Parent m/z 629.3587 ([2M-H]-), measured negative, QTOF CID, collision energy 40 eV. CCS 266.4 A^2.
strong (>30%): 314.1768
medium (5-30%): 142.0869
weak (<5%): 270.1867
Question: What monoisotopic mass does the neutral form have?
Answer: 315.1834
Question: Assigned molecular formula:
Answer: C19H25NO3
Question: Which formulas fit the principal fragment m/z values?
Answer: 314.1768 C19H24NO3-, 142.0869 C7H12NO2-
Question: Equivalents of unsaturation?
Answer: 8
Question: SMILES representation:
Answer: c12ccccc1CCC(CC(=O)N1CCC(C(=O)O)C(C)C1)C2
